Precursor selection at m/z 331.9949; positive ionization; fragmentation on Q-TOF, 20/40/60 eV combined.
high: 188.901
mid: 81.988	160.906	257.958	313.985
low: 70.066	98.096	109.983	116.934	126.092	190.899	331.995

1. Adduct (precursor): [M+H]+
2. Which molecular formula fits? C12H14BrNO3S
3. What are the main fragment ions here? 313.985 C12H13BrNO2S+; 257.958 C9H9BrNOS+; 188.901 C5H2BrOS+; 160.906 C4H2BrS+; 81.988 C4H2S+
4. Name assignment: 3-[1-(3-bromothiophen-2-yl)-N-cyclopropylformamido]-2-methylpropanoic acid
5. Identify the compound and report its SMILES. CC(CN(C(=O)c1sccc1Br)C1CC1)C(=O)O
